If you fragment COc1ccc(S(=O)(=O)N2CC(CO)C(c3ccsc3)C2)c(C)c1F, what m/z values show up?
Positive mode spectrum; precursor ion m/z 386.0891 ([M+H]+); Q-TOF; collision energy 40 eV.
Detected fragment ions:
# M/Z,Abund
97.0110,9
109.0451,15
123.0265,7
137.0422,10
139.0561,100
155.0508,32
167.0619,11
203.0180,29
Ion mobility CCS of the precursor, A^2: 183.9
